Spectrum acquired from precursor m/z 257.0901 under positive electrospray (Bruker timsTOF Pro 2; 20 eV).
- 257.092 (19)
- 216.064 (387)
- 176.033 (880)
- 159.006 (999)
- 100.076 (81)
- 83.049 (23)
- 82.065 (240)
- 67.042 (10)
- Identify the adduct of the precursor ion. [M+H]+
- Which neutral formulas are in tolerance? C7H17FN4OS2 (+0.2 ppm), C12H11F3N2O (+1.9 ppm), C9H12F4N2O2 (-2.6 ppm), C10H8N8O (+2.8 ppm), C10H16F3O2P (-4.6 ppm); 25 CHNOPSFCl formulas within 10 ppm
- What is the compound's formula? C12H11F3N2O
- Give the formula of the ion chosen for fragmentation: C12H12F3N2O+
- Inferred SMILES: CCC(CC#N)NC(=O)c1cc(F)c(F)cc1F
